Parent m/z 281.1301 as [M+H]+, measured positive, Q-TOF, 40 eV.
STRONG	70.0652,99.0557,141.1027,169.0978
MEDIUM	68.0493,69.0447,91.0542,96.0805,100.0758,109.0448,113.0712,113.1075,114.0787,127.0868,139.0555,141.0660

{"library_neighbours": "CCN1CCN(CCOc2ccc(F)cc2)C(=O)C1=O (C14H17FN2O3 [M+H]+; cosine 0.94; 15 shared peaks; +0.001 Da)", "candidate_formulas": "C14H17FN2O3 (+1.8 ppm), C11H22Cl2N4 (+2.4 ppm), C14H20ClF3 (+8.1 ppm), C22H16 (-8.5 ppm); 24 CHNOPSFCl formulas within 10 ppm", "formula": "C14H17FN2O3", "fragments": "141.1027 C7H13N2O+; 113.1075 C6H13N2+; 113.0712 C5H9N2O+; 99.0557 C4H7N2O+; 70.0652 C4H8N+", "rdbe": "7", "smiles": "CCN1CCN(CCOc2ccccc2F)C(=O)C1=O"}
